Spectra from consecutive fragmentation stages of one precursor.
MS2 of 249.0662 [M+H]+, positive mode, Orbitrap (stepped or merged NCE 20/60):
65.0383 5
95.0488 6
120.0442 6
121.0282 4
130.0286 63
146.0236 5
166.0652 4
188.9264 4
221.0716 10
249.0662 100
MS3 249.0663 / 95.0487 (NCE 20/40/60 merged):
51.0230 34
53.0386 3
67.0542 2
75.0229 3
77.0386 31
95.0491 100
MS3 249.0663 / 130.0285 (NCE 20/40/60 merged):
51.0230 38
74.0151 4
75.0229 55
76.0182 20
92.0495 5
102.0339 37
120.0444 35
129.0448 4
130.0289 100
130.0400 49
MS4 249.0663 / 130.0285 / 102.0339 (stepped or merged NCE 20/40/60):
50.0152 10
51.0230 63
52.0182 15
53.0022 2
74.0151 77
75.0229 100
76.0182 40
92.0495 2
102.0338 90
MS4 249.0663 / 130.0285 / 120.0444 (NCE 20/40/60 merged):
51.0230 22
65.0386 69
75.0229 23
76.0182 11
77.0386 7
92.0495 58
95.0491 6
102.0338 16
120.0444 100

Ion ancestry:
C15H9N2O2+, minus C7H5NO gives C8H4NO+, minus CO gives C7H4N+
FORMULA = C15H8N2O2
NP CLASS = Alkaloids > Anthranilic acid alkaloids
SMILES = O=C1c2ccccc2-n2c1nc1ccccc1c2=O
NAME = Tryptanthrin
